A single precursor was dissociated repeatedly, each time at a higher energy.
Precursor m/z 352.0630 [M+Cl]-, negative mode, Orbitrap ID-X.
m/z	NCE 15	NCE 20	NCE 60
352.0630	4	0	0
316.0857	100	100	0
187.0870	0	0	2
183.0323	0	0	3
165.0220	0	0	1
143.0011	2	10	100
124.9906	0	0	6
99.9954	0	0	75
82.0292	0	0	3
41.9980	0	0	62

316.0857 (C16H15ClN3O2-) rules the low-energy spectrum, and 143.0011 (C5H4ClN2O-) rules the high-energy one.
What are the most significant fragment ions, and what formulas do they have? 316.0857 C16H15ClN3O2-; 143.0011 C5H4ClN2O-; 99.9954 C4H3ClN-; 41.9980 CNO-
What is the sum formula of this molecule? C16H16ClN3O2
Q: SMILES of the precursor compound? O=C1CCC(NC(=O)c2cc(Cl)c[nH]2)C(c2ccccc2)N1
